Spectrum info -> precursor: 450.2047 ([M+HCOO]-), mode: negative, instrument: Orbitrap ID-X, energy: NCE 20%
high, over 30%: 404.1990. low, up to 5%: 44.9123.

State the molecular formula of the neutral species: C21H28FN3O4
Give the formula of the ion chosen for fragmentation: C22H29FN3O6-
Suggested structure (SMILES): CC1CC(C)CC2(C1)NC(=O)N(CC(=O)NC(C)C(O)c1ccc(F)cc1)C2=O
